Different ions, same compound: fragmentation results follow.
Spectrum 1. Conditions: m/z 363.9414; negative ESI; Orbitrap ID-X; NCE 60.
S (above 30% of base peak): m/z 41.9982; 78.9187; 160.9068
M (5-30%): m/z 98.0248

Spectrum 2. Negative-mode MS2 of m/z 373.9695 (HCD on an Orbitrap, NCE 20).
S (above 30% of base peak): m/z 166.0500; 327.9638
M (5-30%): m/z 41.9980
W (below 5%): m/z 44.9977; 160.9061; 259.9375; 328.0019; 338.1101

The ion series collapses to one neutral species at 328.9720 from 363.9414 as [M+Cl]-, 328.9713 from 373.9695 as [M+HCOO]-.
Molecular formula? C12H12BrNO3S
Assign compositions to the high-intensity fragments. from the [M+Cl]- precursor, 160.9068 C4H2BrS-; 98.0248 C4H4NO2-; 78.9187 Br-; 41.9982 CNO-
Structure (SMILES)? o1cccc1C(C)(O)CNC(=O)c1cc(Br)cs1
